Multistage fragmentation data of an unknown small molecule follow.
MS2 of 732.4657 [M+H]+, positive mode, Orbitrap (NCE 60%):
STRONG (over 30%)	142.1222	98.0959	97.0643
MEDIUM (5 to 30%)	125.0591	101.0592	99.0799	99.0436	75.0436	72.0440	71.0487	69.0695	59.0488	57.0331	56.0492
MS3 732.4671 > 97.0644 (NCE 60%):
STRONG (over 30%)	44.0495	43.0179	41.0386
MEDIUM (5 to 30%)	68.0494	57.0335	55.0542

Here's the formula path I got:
C41H66NO10+ -(C35H57NO9)-> C6H9O+
formula	C41H65NO10
class	Organooxygen compounds
smiles	C1=C2C(=O)C(C)C(OC3CCC(N(C)C)C(C)O3)CCCC(CC)OC(=O)CC2C2C=CC3CC(OC4OC(C)C(OC)C(OC)C4OC)CC3C12
name	Spinosyn A
